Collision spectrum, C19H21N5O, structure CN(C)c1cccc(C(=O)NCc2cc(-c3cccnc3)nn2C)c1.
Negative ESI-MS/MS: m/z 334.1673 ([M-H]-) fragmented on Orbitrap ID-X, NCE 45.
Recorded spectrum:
54.0343=100%|158.0714=45% C9H8N3-|103.0294=33%|334.1648=13% C19H20N5O-
